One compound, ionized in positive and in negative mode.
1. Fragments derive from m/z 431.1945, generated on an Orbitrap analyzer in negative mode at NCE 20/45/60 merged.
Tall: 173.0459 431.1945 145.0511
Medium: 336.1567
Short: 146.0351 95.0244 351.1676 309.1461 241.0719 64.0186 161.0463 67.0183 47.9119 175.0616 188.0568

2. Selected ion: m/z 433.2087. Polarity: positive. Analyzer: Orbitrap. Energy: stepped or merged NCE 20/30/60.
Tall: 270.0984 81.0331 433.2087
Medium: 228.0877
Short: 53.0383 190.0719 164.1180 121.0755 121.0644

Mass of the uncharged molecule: 432.2018 from 431.1945 as [M-H]-; 432.2014 from 433.2087 as [M+H]+.
formula	C22H24N8O2
fragments	from the [M-H]- precursor, 336.1567 C17H18N7O-
smiles	O=C(CCc1nnc2ccc(NCc3ccco3)nn12)N1CCN(c2ccccn2)CC1
